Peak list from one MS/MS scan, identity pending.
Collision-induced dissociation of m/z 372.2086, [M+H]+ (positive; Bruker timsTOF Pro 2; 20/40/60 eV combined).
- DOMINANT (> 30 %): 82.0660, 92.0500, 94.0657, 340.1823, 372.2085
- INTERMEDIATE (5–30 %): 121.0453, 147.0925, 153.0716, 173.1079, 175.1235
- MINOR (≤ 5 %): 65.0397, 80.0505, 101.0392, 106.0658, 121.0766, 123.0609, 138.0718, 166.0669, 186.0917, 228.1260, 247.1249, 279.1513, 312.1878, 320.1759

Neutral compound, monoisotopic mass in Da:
371.2009
What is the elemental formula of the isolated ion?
C21H27FN3O2+
Base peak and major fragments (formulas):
340.1823 C20H23FN3O+; 92.0500 C6H6N+; 82.0660 C5H8N+
Note: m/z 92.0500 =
C6H6N+
What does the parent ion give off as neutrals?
CH4O (methanol) to 340.1823
Give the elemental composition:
C21H26FN3O2
Unsaturation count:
10
Q: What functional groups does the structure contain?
amide, methoxy, tertiary amine, benzene ring, pyridine, piperidine, aryl fluoride
SMILES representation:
COC(C)(C(=O)NC1CCN(Cc2cccnc2)CC1)c1ccccc1F
Common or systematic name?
2-(2-fluorophenyl)-2-methoxy-N-{1-[(pyridin-3-yl)methyl]piperidin-4-yl}propanamide
